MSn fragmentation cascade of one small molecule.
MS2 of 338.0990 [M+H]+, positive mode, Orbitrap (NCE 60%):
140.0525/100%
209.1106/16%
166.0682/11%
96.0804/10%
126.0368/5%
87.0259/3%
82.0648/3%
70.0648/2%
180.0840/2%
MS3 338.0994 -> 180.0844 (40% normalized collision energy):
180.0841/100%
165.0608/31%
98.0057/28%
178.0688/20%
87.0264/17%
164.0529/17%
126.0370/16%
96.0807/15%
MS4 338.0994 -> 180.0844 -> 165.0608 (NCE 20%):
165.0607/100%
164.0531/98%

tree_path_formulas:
C15H20N3O2S2+ -(C5H6N2O2S)-> C10H14NS+ -(CH3)-> C9H11NS+
FORMULA: C15H19N3O2S2
SMILES: C1CCN(Cc2nc(C(=O)O)cs2)CC1c1nc(C)c(C)s1
